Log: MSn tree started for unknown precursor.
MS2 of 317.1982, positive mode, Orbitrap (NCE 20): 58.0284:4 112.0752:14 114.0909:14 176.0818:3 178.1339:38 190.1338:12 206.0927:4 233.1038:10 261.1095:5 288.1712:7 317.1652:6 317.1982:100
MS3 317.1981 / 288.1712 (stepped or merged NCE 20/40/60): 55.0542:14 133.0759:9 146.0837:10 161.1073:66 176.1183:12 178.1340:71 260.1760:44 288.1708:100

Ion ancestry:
C17H25N4O2+, minus CH3N gives C16H22N3O2+
Give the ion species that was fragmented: [M+H]+
Based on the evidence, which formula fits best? C17H24N4O2
Output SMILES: Cc1ccnc(C2CCN(C(=O)C3(C)CCC(=O)NC3)CC2)n1
